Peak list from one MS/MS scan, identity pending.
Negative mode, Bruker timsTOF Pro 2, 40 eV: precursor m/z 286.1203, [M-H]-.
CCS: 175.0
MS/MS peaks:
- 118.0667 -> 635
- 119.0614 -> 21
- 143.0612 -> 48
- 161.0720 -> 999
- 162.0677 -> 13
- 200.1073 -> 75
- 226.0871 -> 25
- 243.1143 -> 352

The [M-H]- assignment implies a neutral mass of 286.1203 + 1.0073 = 287.1276 Da.
Of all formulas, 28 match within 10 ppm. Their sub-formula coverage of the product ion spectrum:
C15H17N3O3 +2.0 ppm, 100%
C9H18N7O2P +5.6 ppm, 100%
C8H14FN9O2 +7.4 ppm, 100%
Candidate C15H17N3O3 preferred (+2.0 ppm, RDBE 9); candidates such as C9H18N7O2P achieve the same coverage only with more heteroatom kinds.
Candidate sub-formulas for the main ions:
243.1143 C14H15N2O2-, loss of isocyanic acid (CHNO)
200.1073 C13H14NO-, loss of C2H2N2O2
161.0720 C9H9N2O-, loss of C6H7NO2
143.0612 C9H7N2-, loss of C6H9NO3
118.0667 C8H8N-, loss of C7H8N2O3
Output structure C1C(C)C1C(=O)Nc1ccc(C2CC(=O)NC(=O)N2)cc1, formula C15H17N3O3.
